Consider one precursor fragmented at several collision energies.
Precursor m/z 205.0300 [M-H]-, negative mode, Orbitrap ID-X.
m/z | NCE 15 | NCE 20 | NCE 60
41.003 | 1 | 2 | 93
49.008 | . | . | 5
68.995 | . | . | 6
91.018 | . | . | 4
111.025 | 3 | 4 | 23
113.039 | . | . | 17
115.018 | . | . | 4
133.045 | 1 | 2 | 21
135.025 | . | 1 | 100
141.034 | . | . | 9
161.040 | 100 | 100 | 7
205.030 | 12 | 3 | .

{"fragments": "161.040 C10H6FO-, 133.045 C9H6F-, 113.039 C9H5-, 111.025 C6H4FO-", "formula": "C11H7FO3", "smiles": "O=C(O)c1cc(F)ccc1-c1ccoc1"}
